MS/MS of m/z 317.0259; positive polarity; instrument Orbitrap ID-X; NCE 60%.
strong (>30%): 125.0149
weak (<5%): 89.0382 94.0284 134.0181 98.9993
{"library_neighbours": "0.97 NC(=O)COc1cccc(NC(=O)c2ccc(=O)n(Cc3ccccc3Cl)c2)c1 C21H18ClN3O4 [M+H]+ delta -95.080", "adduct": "[M+H]+", "neutral_mass": "316.0186", "formula": "C14H9ClN4OS", "smiles": "Clc1ccc(Cc2nn3c(-c4ccco4)nnc3s2)cc1"}
